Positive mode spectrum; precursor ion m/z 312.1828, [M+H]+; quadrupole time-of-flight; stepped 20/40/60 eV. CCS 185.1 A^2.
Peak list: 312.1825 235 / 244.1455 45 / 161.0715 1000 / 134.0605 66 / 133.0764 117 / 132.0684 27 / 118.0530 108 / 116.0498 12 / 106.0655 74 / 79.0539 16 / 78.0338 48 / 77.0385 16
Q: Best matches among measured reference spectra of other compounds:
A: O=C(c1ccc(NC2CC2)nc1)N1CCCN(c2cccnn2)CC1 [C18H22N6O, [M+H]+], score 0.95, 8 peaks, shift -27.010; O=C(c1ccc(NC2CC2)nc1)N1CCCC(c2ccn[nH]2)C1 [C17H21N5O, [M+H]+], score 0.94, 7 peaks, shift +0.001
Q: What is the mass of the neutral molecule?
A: 311.1746
Q: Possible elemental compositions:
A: C17H21N5O (+2.9 ppm), C13H29NO5S (-3.6 ppm), C11H26ClN5O3 (+10.0 ppm); 20 CHNOPSFCl formulas within 10 ppm
Q: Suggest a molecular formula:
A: C17H21N5O
Q: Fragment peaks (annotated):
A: 244.1455 C14H18N3O+; 161.0715 C9H9N2O+; 133.0764 C8H9N2+; 118.0530 C7H6N2+; 106.0655 C7H8N+; 78.0338 C5H4N+
Q: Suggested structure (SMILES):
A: O=C(c1ccc(NC2CC2)nc1)N1CCC(n2ccnc2)CC1
Q: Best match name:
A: N-cyclopropyl-5-[4-(1H-imidazol-1-yl)piperidine-1-carbonyl]pyridin-2-amine
